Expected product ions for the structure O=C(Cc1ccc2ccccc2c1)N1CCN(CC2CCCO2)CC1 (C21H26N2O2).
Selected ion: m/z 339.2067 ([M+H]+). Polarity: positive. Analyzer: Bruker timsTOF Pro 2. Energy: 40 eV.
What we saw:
mass: 171.1498; abundance: 100; id: C9H19N2O+ / mass: 141.0707; abundance: 96; id: C11H9+ / mass: 238.1233; abundance: 15; id: C16H16NO+ / mass: 87.0928; abundance: 14; id: C4H11N2+ / mass: 85.0660; abundance: 12; id: C5H9O+ / mass: 296.1651; abundance: 12; id: C19H22NO2+
mass: 128.1079; abundance: 9; id: C7H14NO+ / mass: 99.0926; abundance: 5; id: C5H11N2+ / mass: 212.1072; abundance: 5; id: C14H14NO+ / mass: 169.1339; abundance: 4; id: C9H17N2O+ / mass: 115.0546; abundance: 4 / mass: 167.0859; abundance: 2
